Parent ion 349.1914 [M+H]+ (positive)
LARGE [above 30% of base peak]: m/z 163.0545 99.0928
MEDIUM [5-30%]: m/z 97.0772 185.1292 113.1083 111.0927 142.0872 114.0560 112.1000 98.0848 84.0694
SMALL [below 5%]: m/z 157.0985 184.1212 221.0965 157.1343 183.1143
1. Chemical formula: C14H28N4O4S
2. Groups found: ester, tertiary amine, sulfonamide, piperazine
3. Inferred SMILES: O(CC)C(=O)C(C)N1CCN(S(=O)(=O)N2CCN(C)CC2)CC1
4. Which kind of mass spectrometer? Bruker timsTOF Pro 2
5. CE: 40 eV
6. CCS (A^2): 182.6
